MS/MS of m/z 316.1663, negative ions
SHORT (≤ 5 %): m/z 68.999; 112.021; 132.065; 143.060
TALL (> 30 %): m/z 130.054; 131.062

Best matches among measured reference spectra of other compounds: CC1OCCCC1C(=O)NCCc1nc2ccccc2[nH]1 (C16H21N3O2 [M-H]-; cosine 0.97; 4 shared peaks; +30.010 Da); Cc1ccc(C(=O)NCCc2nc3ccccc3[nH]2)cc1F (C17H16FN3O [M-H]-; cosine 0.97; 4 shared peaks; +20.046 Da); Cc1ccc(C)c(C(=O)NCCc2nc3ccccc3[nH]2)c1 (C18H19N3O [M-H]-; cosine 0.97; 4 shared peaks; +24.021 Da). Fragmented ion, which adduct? [M-H]-. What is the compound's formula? C17H23N3O3. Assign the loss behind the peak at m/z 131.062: C9H15NO3. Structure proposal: COC(=O)C(CC(C)C)NC(=O)Cn1c(C)nc2ccccc21. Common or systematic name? methyl 4-methyl-2-[2-(2-methyl-1H-1,3-benzodiazol-1-yl)acetamido]pentanoate. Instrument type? Bruker timsTOF Pro 2. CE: 60 eV. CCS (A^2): 177.3.
